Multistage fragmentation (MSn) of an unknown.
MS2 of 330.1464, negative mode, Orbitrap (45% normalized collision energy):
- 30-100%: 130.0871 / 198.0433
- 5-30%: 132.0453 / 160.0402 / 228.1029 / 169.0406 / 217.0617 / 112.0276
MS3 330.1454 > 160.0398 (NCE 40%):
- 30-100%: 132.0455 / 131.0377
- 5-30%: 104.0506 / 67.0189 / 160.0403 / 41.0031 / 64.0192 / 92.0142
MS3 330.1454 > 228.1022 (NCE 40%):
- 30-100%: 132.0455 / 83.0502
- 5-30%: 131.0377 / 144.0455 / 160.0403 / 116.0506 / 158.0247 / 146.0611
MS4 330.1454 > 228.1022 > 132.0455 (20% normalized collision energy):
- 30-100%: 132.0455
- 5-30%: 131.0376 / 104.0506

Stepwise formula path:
C17H20N3O4- -(C8H14N2O2)-> C9H6NO2-
- Precursor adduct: [M-H]-
- Composition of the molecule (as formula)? C17H21N3O4
- Output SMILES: CNC(=O)C(CC(C)C)NC(=O)c1ccc(-c2ccco2)[nH]c1=O
